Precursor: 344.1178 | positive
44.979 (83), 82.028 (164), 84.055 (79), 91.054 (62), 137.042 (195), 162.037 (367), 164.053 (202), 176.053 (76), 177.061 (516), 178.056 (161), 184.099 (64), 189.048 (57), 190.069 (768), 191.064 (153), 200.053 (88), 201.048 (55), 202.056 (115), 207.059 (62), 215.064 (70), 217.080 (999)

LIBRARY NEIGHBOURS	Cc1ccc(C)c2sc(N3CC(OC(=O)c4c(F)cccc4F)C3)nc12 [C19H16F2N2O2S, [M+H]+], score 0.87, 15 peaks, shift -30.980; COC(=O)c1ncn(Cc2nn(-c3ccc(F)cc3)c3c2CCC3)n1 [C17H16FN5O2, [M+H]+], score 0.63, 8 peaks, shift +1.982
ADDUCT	[M+H]+
CANDIDATE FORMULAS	C16H17N5O2S (+0.7 ppm), C12H20ClF2N3O4 (-1.5 ppm), C13H18FN5O3S (-2.7 ppm); 32 CHNOPSFCl formulas within 5 ppm
FORMULA	C16H17N5O2S
SMILES	Cc1ccc(C)c2sc(N3CC(OC(=O)c4cn(C)nn4)C3)nc12
INSTRUMENT	Orbitrap ID-X
COLLISION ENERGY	60% (normalized)
